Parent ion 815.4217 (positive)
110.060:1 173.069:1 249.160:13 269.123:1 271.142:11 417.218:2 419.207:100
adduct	[2M+Na]+
neutral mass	396.2161
formula	C22H28N4O3
smiles	COc1ccc(-c2noc(CCCC(=O)N3CCC(N4CC=CC4)CC3)n2)cc1
name	1-[4-(2,5-dihydro-1H-pyrrol-1-yl)piperidin-1-yl]-4-[3-(4-methoxyphenyl)-1,2,4-oxadiazol-5-yl]butan-1-one
instrument	Bruker timsTOF Pro 2
collision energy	60 eV
ccs	277.9
